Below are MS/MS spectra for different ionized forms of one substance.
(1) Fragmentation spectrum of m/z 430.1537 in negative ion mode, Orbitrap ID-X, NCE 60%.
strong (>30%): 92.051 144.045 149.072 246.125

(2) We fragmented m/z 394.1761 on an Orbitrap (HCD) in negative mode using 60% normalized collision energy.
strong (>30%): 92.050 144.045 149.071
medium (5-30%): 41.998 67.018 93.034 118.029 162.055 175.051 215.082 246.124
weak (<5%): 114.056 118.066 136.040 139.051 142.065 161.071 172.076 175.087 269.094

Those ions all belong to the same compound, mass 395.1843 from 430.1537 as [M+Cl]-; 395.1834 from 394.1761 as [M-H]-.
What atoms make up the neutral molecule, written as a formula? C22H25N3O4. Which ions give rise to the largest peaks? from the [M+Cl]- precursor, 246.125 C13H16N3O2-, 149.072 C8H9N2O-, 144.045 C9H6NO-, 92.051 C6H6N-. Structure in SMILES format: CCOc1ccccc1C(=O)N1CCCC1C(=O)Nc1cccc(C(=O)NC)c1.
